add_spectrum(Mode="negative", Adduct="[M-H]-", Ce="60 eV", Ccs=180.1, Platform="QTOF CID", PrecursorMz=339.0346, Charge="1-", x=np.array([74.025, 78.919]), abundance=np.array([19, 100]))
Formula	C14H17BrN2O3
Precursor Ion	C14H16BrN2O3-
Fragments	78.919 Br-, 74.025 C2H4NO2-
Diagnostic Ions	78.919 = bromide, 74.025 = glycinate
Name	2-[2-(3-bromophenyl)-2-(pyrrolidin-1-yl)acetamido]acetic acid
Smiles	O=C(O)CNC(=O)C(c1cccc(Br)c1)N1CCCC1
